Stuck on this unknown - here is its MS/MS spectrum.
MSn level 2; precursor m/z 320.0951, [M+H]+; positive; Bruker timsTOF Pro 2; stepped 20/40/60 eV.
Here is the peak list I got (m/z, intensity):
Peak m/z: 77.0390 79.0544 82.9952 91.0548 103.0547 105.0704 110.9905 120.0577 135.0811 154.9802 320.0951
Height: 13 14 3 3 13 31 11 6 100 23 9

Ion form [M+H]+; neutral M computed as 320.0951 - 1.0073 = 319.0878.
Within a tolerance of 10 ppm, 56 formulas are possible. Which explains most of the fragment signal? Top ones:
C16H17NO4S 0.0 ppm, 100%
C9H17N7O2S2 -2.2 ppm, 100%
C13H15F2NO6 +3.4 ppm, 100%
C16H17NO4S or C9H17N7O2S2? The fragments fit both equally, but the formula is C16H17NO4S (0.0 ppm, RDBE 9).
Fragment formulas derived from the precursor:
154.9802 C6H3O3S+, loss of C10H15NO
135.0811 C9H11O+, loss of C7H7NO3S
110.9905 C5H3OS+, loss of C11H15NO3
105.0704 C8H9+, loss of C8H9NO4S
103.0547 C8H7+, loss of C8H11NO4S
79.0544 C6H7+, loss of C10H11NO4S
77.0390 C6H5+, loss of C10H13NO4S; phenyl
The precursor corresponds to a C16H17NO4S species with structure COc1ccccc1CCN(C)C(=O)c1ccc(C(=O)O)s1.
